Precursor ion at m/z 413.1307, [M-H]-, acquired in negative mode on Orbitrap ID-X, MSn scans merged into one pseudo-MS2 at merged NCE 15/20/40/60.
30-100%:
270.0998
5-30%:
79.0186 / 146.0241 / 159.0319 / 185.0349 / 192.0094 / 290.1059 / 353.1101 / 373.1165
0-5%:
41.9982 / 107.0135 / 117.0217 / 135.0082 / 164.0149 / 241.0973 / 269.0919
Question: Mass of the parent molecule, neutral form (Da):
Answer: 414.1378
Question: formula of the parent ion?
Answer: C17H19F6N2O3-
Question: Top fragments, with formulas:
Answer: 373.1165 C17H17F4N2O3-; 353.1101 C15H15F6N2O-; 79.0186 C5H3O-
Question: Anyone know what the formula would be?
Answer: C17H20F6N2O3
Question: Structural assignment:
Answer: O=C(NCC1CCCCN1)c1cc(OCC(F)(F)F)ccc1OCC(F)(F)F
Question: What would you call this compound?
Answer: flecainide
